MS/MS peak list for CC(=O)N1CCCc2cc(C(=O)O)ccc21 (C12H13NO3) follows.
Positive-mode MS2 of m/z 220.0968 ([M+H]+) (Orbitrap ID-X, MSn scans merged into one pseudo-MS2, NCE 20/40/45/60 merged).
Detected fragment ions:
strong (>30%): 106.065 [C7H8N+] 220.097 [C12H14NO3+] 95.049 [C6H7O+] 51.023
medium (5-30%): 150.055 [C8H8NO2+] 134.096 [C9H12N+] 160.076 [C10H10NO+] 77.038 [C6H5+] 79.054 [C6H7+] 132.081 [C9H10N+] 117.057 [C8H7N+] 176.107 [C11H14NO+] 133.088 [C9H11N+] 65.038 178.086 [C10H12NO2+] 43.018 [C2H3O+]
weak (<5%): 89.038 [C7H5+] 122.060 [C7H8NO+] 104.049 [C7H6N+]
